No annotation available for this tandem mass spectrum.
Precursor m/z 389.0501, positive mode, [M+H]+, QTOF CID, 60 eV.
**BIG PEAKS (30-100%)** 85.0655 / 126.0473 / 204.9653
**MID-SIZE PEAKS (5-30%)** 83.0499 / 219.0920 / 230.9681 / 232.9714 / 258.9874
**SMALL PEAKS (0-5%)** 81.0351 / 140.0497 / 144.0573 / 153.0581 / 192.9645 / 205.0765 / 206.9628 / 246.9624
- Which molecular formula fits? C18H17BrN2O3
- What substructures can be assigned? methoxy; benzene ring; aryl bromide
- What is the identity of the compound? 3-(4-bromonaphthalen-2-yl)-5-[methoxy(oxolan-3-yl)methyl]-1,2,4-oxadiazole
- Structural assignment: COC(c1nc(-c2cc(Br)c3ccccc3c2)no1)C1CCOC1
